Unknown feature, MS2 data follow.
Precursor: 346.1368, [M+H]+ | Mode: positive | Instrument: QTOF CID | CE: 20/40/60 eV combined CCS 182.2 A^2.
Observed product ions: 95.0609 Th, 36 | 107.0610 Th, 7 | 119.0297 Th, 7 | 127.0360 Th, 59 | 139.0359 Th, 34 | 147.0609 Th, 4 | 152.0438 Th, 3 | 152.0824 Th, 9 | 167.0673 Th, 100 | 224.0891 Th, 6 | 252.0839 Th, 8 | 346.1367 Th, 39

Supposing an [M+H]+ ion, M works out to 346.1368 - 1.0073 = 345.1295 Da.
67 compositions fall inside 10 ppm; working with C18H17F2N3O2 (+1.9 ppm; RDBE 11).
Annotated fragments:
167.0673 C10H9F2+, loss of C8H9N3O2
152.0824 C7H10N3O+, loss of C11H8F2O
139.0359 C8H5F2+, loss of C10H13N3O2
127.0360 C7H5F2+, loss of C11H13N3O2
95.0609 C5H7N2+, loss of C13H11F2NO2
Interpreted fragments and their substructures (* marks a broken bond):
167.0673 *C1(c2ccc(F)cc2F)CCC1
152.0824 *NCC(=O)Nc1cccnc1
95.0609 *Nc1cccnc1
Result: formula C18H17F2N3O2, SMILES O=C(CNC(=O)C1(c2ccc(F)cc2F)CCC1)Nc1cccnc1
